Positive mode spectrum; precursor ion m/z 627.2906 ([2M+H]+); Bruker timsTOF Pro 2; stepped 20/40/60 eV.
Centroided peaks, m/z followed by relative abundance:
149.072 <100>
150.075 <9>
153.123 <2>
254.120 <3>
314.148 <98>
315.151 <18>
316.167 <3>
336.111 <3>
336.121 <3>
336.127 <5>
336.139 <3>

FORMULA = C17H19N3O3
GROUPS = ester; amide; methoxy; benzene ring; pyrazole
SMILES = COC(=O)Cc1cccc(NC(=O)c2[nH]nc3c2CCCC3)c1
